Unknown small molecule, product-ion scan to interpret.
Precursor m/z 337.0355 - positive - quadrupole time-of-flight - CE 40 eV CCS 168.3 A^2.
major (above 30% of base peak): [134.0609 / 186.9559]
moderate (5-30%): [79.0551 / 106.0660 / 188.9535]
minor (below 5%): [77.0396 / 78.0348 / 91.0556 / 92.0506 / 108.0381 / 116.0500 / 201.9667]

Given [M+H]+, one obtains M = 337.0355 - 1.0073 = 336.0282 Da.
Allowing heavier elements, C15H14BrFN2O fits at +2.6 ppm (RDBE 9).
The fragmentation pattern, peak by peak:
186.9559 C7H5BrF+, loss of C8H10N2O
134.0609 C8H8NO+, loss of C7H7BrFN
108.0381 C7H5F+, loss of C8H10BrN2O
Formula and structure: C15H14BrFN2O; NC(=O)c1cccc(CNCc2c(F)cccc2Br)c1
